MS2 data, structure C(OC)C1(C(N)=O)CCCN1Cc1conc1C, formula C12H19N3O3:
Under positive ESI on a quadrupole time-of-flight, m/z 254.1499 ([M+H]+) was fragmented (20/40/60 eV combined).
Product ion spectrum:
68.0495 31.1 C4H6N+ / 82.0651 20.3 C5H8N+ / 96.0445 46.4 C5H6NO+ / 114.0916 100.0 C6H12NO+ / 127.0870 10.1 C6H11N2O+ / 159.1133 54.1 C7H15N2O2+ / 209.1291 77.8 C11H17N2O2+ / 254.1500 21.6 C12H20N3O3+
Ion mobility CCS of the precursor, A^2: 154.8
